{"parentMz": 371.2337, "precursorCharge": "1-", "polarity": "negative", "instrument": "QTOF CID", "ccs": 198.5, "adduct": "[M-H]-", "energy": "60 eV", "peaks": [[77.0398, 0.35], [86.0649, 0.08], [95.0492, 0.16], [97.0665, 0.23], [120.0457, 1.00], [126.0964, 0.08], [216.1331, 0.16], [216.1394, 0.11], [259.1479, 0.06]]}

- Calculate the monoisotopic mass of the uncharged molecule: 372.2413
- Key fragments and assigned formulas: 216.1394 C14H18NO-, 120.0457 C7H6NO-, 97.0665 C6H9O-, 95.0492 C6H7O-, 77.0398 C6H5-
- What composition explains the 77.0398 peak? C6H5-
- Elemental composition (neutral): C22H32N2O3
- Does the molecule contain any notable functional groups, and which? amide; alcohol; benzene ring; piperidine
- Proposed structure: C1(O)CCCCC1CNC(=O)C1(CC)CCN(C(=O)c2ccccc2)CC1
